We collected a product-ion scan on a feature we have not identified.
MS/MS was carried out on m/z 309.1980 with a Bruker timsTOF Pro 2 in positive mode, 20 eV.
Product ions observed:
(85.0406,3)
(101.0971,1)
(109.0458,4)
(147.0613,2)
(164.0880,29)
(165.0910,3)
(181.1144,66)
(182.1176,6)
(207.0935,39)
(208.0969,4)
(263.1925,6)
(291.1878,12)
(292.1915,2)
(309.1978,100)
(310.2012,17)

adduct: [M+H]+
formula: C17H25FN2O2
smiles: CCC(C)(C)C(O)C(=O)N1CC(N)C(c2ccccc2F)C1
